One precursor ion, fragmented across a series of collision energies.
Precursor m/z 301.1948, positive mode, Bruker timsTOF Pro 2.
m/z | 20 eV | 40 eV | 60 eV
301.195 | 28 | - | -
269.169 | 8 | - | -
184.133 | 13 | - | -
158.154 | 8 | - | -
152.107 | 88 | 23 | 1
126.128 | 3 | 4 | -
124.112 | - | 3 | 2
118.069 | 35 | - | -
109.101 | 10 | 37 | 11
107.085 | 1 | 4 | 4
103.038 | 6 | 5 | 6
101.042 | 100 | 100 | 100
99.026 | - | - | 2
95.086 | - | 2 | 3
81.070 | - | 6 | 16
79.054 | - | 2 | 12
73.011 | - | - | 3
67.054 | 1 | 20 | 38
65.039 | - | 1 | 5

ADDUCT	[M+H]+
FRAGMENTS	184.133 C10H18NO2+; 152.107 C9H14NO+; 118.069 C5H12NS+; 109.101 C8H13+; 101.042 C5H9S+; 81.070 C6H9+; 79.054 C6H7+; 67.054 C5H7+
FORMULA	C15H28N2O2S
SMILES	COCCC1(CNC(=O)NCC2CCCS2)CCCC1
